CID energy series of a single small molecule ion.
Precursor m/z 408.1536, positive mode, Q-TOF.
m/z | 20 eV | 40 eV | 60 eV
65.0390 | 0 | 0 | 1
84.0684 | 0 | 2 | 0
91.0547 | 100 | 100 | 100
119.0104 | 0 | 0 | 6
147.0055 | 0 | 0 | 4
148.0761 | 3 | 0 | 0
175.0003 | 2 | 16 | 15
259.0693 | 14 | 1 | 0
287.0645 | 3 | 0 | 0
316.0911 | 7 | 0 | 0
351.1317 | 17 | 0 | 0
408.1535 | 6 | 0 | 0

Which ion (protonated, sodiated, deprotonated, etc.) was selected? [M+H]+. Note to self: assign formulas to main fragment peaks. 259.0693 C11H10F3N2O2+, 175.0003 C7H2F3O2+, 91.0547 C7H7+. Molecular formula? C20H20F3N3O3. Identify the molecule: N-benzyl-N-methyl-4-(2,4,5-trifluoro-3-hydroxybenzoyl)piperazine-1-carboxamide. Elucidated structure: CN(Cc1ccccc1)C(=O)N1CCN(C(=O)c2cc(F)c(F)c(O)c2F)CC1.
